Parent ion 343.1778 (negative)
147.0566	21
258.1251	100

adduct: [M-H]-
neutral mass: 344.1848
formula: C18H24N4O3
smiles: Cc1nc2ccc(NC(=O)C3CCN(C(=O)NC(C)C)CC3)cc2o1
instrument: Bruker timsTOF Pro 2
collision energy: stepped 20/40/60 eV
ccs: 200.6
